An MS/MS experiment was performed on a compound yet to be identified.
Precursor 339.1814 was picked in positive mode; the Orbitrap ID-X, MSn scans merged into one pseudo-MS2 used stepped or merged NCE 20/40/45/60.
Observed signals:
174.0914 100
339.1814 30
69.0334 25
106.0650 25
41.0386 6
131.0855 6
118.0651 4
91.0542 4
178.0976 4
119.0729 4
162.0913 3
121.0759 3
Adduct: [M+H]+
Formula: C19H22N4O2
Smiles: O=C(NCc1ccc(N2CCCC2=O)cc1)C1CCn2cncc2C1
